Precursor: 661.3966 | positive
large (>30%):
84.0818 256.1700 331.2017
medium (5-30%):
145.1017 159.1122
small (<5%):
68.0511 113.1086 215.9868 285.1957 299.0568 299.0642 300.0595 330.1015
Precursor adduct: [2M+H]+. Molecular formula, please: C19H26N2O3. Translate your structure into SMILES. CC1(NCC(=O)O)CCN(C(=O)Cc2ccc3c(c2)CCCC3)C1. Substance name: 2-({3-methyl-1-[2-(5,6,7,8-tetrahydronaphthalen-2-yl)acetyl]pyrrolidin-3-yl}amino)acetic acid. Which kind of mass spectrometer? Bruker timsTOF Pro 2. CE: 60 eV. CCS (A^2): 248.2.
